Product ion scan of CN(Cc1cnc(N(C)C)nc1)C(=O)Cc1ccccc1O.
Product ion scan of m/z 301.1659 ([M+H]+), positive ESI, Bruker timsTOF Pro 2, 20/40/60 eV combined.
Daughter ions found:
77.0387 3
95.0606 3
97.0762 2
107.0495 11
107.0610 2
109.0764 7
119.0609 3
122.0717 8
124.0874 3
136.0875 100
138.1024 5
301.1658 5
CCS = 163.8
